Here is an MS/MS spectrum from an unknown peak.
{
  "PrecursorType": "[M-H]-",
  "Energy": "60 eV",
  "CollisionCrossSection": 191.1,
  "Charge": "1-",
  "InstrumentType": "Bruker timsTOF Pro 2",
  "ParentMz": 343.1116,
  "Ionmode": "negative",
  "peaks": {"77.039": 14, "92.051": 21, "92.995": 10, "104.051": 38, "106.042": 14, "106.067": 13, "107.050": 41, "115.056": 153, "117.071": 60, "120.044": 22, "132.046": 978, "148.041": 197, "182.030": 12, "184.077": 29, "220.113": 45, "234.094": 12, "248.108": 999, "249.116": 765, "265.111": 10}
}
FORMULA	C18H20N2O3S
SMILES	c1cc(NC(=O)c2ccc3c(c2)CCC3)cc(C)c1S(=O)(=O)NC
NAME	N-[3-methyl-4-(methylsulfamoyl)phenyl]-2,3-dihydro-1H-indene-5-carboxamide
